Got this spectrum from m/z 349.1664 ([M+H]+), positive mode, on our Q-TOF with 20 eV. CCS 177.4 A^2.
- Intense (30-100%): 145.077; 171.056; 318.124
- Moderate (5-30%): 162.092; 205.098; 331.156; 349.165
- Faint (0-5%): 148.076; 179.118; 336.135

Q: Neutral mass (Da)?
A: 348.1586
Q: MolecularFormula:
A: C20H20N4O2
Q: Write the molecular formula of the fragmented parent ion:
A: C20H21N4O2+
Q: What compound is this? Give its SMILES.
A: N(C)C(=O)c1cccc(CCNC(=O)c2c[nH]nc2-c2ccccc2)c1
